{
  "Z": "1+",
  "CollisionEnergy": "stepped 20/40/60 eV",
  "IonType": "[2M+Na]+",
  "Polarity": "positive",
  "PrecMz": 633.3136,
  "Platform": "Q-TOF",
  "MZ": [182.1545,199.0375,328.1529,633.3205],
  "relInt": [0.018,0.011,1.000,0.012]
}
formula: C17H23NO4
precursor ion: C34H46N2NaO8+
smiles: COC1CCCCC1NC(=O)CCc1ccccc1C(=O)O
